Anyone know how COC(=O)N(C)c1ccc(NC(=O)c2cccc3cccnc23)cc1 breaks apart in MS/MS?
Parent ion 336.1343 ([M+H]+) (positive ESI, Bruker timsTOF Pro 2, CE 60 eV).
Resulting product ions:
| m/z | rel. int. |
|---|---|
| 128.050 | 100 |
| 156.045 | 26 |
| 101.039 | 14 |
| 77.040 | 4 |
| 258.103 | 2 |
| 149.048 | 2 |
Collision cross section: 187.0
